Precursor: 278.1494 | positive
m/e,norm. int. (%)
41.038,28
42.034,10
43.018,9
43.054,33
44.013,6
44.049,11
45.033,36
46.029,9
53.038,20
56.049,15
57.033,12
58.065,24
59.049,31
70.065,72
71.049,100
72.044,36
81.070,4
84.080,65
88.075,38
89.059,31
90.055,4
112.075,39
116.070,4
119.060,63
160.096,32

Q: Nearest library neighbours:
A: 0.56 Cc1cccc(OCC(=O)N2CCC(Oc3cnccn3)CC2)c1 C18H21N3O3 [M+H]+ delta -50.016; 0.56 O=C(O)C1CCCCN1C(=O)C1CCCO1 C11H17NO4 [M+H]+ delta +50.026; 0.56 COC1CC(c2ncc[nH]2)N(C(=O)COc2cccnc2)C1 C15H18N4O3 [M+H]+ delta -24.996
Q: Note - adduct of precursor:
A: [M+H]+
Q: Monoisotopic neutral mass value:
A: 277.1426
Q: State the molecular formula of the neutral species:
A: C14H19N3O3
Q: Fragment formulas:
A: 84.080 C5H10N+, 71.049 C4H7O+, 70.065 C4H8N+
Q: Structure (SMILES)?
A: CC(O)C(=O)NC(C)(CO)Cn1cnc2ccccc21
Q: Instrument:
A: Orbitrap ID-X
Q: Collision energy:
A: 60% (normalized)
